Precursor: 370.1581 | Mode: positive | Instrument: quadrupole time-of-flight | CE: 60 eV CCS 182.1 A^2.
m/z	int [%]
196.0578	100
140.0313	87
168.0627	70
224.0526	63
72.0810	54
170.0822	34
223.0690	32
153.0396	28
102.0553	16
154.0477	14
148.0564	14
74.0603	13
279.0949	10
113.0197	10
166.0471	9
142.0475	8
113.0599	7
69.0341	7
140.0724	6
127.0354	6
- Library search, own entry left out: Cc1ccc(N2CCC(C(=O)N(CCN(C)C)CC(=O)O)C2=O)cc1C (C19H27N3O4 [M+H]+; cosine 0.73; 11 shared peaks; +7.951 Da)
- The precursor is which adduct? [M+H]+
- Assigned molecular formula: C17H21F2N3O4
- What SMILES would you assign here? CN(C)CCN(CC(=O)O)C(=O)C1CCN(c2ccc(F)c(F)c2)C1=O
